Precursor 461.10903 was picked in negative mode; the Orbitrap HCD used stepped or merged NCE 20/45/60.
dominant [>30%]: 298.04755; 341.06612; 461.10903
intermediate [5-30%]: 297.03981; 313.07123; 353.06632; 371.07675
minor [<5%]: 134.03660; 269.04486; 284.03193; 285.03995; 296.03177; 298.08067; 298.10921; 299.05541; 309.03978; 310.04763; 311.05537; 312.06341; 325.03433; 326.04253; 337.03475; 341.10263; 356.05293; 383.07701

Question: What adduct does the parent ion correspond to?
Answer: [M-H]-
Question: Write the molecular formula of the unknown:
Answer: C22H22O11
Question: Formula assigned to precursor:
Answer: C22H21O11-
Question: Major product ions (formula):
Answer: 371.07675 C19H15O8-, 341.06612 C18H13O7-, 313.07123 C17H13O6-, 298.04755 C16H10O6-, 297.03981 C16H9O6-
Question: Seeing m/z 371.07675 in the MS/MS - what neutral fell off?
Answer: C3H6O3
Question: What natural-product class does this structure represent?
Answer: Shikimates and Phenylpropanoids; Flavonoids
Question: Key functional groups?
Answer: phenol; alcohol; methoxy; benzene ring
Question: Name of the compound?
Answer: Isoscoparin
Question: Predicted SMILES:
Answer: COc1cc(-c2cc(=O)c3c(O)c(C4OC(CO)C(O)C(O)C4O)c(O)cc3o2)ccc1O
Question: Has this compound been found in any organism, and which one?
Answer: Isatis tinctoria, Gentiana sino-ornata, Gentiana orbicularis, Gentiana lutea, among others
